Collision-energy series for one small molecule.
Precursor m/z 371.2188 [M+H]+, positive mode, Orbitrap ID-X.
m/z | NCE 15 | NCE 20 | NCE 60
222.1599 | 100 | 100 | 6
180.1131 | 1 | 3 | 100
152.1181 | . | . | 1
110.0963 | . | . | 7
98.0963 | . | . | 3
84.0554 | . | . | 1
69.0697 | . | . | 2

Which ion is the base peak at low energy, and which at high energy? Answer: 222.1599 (C12H20N3O+) and 180.1131 (C9H14N3O+), respectively.
formula	C19H26N6O2
smiles	Cc1cn2nc(OCC3CCN(Cc4nc(C(C)C)no4)CC3)ccc2n1
